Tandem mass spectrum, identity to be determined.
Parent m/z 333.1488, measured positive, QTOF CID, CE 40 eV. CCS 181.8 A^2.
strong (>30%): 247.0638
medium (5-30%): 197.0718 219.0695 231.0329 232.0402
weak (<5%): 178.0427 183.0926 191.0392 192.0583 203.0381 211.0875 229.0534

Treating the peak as [M+H]+ leaves a neutral of 333.1488 - 1.0073 = 332.1415 Da.
Accurate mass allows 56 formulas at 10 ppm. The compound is C17H21ClN4O (+3.4 ppm, 9 rings plus double bonds).
How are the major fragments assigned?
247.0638 C13H12ClN2O+, loss of C4H10N2
232.0402 C12H9ClN2O+, loss of C5H13N2
231.0329 C12H8ClN2O+, loss of C5H14N2
219.0695 C12H12ClN2+, loss of C5H10N2O
203.0381 C11H8ClN2+, loss of C6H14N2O
197.0718 C12H9N2O+, loss of C5H13ClN2
Possible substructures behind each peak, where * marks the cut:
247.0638 *C(=O)c1cnn(-c2cccc(Cl)c2)c1C(C)C
219.0695 *c1cnn(-c2cccc(Cl)c2)c1C(C)C
The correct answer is (3S)-1-[1-(3-chlorophenyl)-5-(propan-2-yl)-1H-pyrazole-4-carbonyl]pyrrolidin-3-amine, C17H21ClN4O, SMILES CC(C)c1c(C(=O)N2CCC(N)C2)cnn1-c1cccc(Cl)c1.
